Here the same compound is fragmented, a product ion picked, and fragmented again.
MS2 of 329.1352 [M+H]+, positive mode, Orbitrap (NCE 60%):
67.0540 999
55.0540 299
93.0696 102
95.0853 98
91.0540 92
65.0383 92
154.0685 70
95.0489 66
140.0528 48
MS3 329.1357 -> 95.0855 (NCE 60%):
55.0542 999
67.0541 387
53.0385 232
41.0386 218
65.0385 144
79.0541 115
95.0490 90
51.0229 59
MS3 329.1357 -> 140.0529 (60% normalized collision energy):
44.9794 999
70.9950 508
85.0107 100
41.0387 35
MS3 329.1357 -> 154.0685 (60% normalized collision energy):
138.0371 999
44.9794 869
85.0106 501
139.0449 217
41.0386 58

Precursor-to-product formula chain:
C15H25N2O2S2+ -(C8H14N2O2S2)-> C7H11+
C15H25N2O2S2+ -(C8H15NO2S)-> C7H10NS+
C15H25N2O2S2+ -(C7H13NO2S)-> C8H12NS+
1. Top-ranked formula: C15H24N2O2S2
2. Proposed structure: CC(C)c1nc(CCNS(=O)(=O)CC2CC3(CC3)C2)cs1
